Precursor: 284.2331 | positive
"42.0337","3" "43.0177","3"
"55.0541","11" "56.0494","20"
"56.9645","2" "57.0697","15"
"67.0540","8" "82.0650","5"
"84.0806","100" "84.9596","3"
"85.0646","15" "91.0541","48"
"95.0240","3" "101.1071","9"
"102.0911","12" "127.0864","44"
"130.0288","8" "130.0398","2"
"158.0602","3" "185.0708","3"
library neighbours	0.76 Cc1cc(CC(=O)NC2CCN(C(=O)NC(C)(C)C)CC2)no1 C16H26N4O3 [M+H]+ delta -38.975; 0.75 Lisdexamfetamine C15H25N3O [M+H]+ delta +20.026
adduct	[M+H]+
neutral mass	283.2260
candidate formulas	C15H29N3O2 (-0.5 ppm), C8H26FN9O (+4.9 ppm)
formula	C15H29N3O2
diagnostic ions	84.0806 = tetrahydropyridinium (piperidine type), 57.0697 = butyl cation
smiles	CC(C)(C)N1CCC(NC(=O)NCC2CCCO2)CC1
instrument	Orbitrap ID-X
collision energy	NCE 60
